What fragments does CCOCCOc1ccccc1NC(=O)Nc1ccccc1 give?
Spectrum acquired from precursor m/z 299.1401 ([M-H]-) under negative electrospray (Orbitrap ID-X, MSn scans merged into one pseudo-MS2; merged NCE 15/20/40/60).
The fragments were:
major (>30%):
92.0504 [C6H6N-] 108.0455 [C6H6NO-] 134.0610 [C8H8NO-]
moderate (5-30%):
43.0187 [C2H3O-] 45.0344 [C2H5O-] 93.0346 [C6H5O-] 107.0377 [C6H5NO-] 118.0298 [C7H4NO-] 132.0454 [C8H6NO-] 180.1021 [C10H14NO2-]
minor (<5%):
41.0030 [C2HO-] 65.0396 [C5H5-] 90.0349 [C6H4N-] 299.1392 [C17H19N2O3-]
